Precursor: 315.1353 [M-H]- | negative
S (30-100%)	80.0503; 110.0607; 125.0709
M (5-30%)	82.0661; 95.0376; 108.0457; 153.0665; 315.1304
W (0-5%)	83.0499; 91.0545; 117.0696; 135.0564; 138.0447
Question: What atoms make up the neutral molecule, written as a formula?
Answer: C17H20N2O4
Question: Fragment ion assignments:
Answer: 153.0665 C7H9N2O2-, 125.0709 C6H9N2O-, 110.0607 C6H8NO-, 108.0457 C6H6NO-, 80.0503 C5H6N-
Question: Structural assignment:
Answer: Cc1ccc(C(CC(=O)O)NC(=O)c2ncoc2C(C)C)cc1
Question: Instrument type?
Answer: Bruker timsTOF Pro 2
Question: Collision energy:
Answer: 40 eV
Question: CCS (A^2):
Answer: 182.4
